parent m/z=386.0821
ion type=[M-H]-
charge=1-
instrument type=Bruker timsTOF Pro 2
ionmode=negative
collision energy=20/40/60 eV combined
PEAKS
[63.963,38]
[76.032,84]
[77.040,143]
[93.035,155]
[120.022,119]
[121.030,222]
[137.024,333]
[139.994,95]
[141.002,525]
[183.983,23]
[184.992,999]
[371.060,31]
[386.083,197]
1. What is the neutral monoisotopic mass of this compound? 387.0889
2. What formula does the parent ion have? C18H16N3O5S-
3. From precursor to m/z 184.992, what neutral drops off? C11H11N3O
4. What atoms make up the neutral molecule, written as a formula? C18H17N3O5S
5. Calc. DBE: 12
6. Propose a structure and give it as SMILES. Cc1c(NS(=O)(=O)c2ccc(C(=O)O)cc2)c(=O)n(-c2ccccc2)n1C
7. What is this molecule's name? 4-[(1,5-dimethyl-3-oxo-2-phenyl-2,3-dihydro-1H-pyrazol-4-yl)sulfamoyl]benzoic acid
